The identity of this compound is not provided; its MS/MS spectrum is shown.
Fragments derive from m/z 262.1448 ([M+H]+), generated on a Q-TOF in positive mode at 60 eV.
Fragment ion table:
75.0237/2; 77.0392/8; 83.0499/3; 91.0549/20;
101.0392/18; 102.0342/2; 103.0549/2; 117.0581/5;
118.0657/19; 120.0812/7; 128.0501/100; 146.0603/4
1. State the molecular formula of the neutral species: C15H19NO3
2. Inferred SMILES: CC(C)(CC(=O)O)CC(=O)N1CCc2ccccc21
